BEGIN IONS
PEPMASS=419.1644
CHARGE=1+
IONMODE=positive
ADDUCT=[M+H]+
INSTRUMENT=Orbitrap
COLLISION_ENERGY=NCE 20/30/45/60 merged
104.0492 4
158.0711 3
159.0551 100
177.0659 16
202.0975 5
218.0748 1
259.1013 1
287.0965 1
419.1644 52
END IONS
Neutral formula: C22H22N6OS
What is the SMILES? Cc1csc(-c2ccc(N3CCN(C(=O)c4nn(C)c5ccccc45)CC3)nc2)n1
What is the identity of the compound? 1-METHYL-3-{4-[5-(4-METHYL-1,3-THIAZOL-2-YL)PYRIDIN-2-YL]PIPERAZINE-1-CARBONYL}-1H-INDAZOLE
